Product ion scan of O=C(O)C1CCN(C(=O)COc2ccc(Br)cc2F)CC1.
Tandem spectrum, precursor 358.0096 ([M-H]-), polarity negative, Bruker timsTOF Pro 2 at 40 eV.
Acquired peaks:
S (>30%): 128.0724 [C6H10NO2-]
M (5-30%): 119.0501 / 188.9347
W (<5%): 146.0369
Ion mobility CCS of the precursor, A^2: 188.3
